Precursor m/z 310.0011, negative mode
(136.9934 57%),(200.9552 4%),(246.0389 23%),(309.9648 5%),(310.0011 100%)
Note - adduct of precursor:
[M-H]-
neutral_monoisotopic_mass:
311.0086
Candidate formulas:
C13H10FNO3S2 (-0.8 ppm), C12H6FNO8 (+2.0 ppm), C10H8F3NO5S (+2.7 ppm), C8H10F5NO2S2 (+3.4 ppm), C10H11F2NO4S2 (-4.4 ppm); 36 CHNOPSFCl formulas within 5 ppm
Neutral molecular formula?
C13H10FNO3S2
Main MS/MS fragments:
246.0389 C13H9FNOS-, 200.9552 C6H3NO3S2-, 136.9934 C6H3NOS-
Enter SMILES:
O=C1CS(=O)(=O)N(Cc2cccc(F)c2)c2ccsc21
Which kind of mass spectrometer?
Orbitrap ID-X
CE:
NCE 20%
